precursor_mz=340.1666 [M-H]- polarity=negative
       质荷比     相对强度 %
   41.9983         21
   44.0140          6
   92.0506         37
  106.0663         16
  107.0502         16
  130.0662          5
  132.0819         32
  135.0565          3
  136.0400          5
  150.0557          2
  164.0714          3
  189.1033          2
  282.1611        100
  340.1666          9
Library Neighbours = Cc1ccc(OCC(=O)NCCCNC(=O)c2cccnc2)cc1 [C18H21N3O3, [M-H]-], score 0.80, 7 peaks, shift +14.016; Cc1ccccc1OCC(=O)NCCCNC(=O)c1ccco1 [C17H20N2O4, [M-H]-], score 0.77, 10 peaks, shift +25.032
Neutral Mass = 341.1739
Formula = C19H23N3O3
Fragments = 282.1611 C17H20N3O-, 132.0819 C9H10N-, 130.0662 C9H8N-, 107.0502 C7H7O-, 106.0663 C7H8N-, 92.0506 C6H6N-, 44.0140 CH2NO-, 41.9983 CNO-
Smiles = Cc1cccc(OCC(=O)NCCCNC(=O)c2ccc(C)nc2)c1
Instrument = Orbitrap ID-X, MSn scans merged into one pseudo-MS2
Collision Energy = merged NCE 20/30/40/60
